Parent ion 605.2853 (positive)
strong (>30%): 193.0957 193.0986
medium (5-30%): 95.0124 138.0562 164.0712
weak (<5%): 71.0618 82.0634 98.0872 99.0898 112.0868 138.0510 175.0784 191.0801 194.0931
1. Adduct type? [2M+H]+
2. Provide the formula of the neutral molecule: C15H18N4O3
3. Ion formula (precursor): C30H37N8O6+
4. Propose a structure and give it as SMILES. O=C(c1ccoc1)N1CCN(Cc2nnc(C3CC3)o2)CC1
5. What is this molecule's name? 1-[(5-cyclopropyl-1,3,4-oxadiazol-2-yl)methyl]-4-(furan-3-carbonyl)piperazine
6. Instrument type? Bruker timsTOF Pro 2
7. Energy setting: 60 eV
8. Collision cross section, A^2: 238.2
